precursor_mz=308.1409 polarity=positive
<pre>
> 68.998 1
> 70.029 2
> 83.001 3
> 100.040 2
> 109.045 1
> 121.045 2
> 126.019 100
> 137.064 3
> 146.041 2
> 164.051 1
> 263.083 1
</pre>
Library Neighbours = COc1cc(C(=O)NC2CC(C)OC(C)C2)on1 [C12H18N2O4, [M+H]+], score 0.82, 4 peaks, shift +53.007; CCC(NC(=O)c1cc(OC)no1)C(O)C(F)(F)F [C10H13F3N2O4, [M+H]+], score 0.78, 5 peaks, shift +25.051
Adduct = [M+H]+
Neutral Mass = 307.1332
Formula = C15H18FN3O3
Fragments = 126.019 C5H4NO3+, 83.001 C3HNO2+
Smiles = COc1cc(C(=O)NCC(c2cccc(F)c2)N(C)C)on1
Instrument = Bruker timsTOF Pro 2
Collision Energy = 40 eV
Ccs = 172.8
